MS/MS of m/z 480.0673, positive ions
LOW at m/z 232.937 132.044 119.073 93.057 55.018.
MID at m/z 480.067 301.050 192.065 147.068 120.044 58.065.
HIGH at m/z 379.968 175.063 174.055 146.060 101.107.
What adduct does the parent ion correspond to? [M+H]+
Formula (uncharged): C21H23BrClN3O3
Major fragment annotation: 379.968 C16H12BrClNO3+, 301.050 C16H12ClNO3+, 192.065 C10H10NO3+, 174.055 C10H8NO2+, 146.060 C9H8NO+, 120.044 C7H6NO+, 101.107 C5H13N2+, 58.065 C3H8N+
Assigned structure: CC(Oc1ccc(Cl)cc1Br)C(=O)Nc1ccccc1C(=O)N1CCN(C)CC1
Compound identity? 2-(2-bromo-4-chlorophenoxy)-N-{2-[(4-methyl-1-piperazinyl)carbonyl]phenyl}propanamide
Instrument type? Orbitrap ID-X
Energy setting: merged NCE 20/30/60
